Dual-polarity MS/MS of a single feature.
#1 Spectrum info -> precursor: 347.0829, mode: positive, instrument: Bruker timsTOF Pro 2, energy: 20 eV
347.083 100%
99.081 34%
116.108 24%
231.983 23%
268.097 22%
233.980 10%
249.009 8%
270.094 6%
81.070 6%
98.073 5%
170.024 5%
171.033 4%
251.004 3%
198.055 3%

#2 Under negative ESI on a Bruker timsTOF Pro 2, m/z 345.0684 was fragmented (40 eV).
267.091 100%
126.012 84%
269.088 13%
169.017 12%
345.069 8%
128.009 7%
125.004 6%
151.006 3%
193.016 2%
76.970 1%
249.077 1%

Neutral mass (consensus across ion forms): 346.0756 from 347.0829 as [M+H]+; 346.0757 from 345.0684 as [M-H]-
{"formula": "C14H19ClN2O4S", "fragments": "from the [M-H]- precursor, 267.091 C13H16ClN2O2-, 169.017 C7H6ClN2O-, 126.012 C6H5ClN-", "smiles": "CC(NC(=O)c1cc(Cl)ccc1NS(C)(=O)=O)C1CCCO1"}
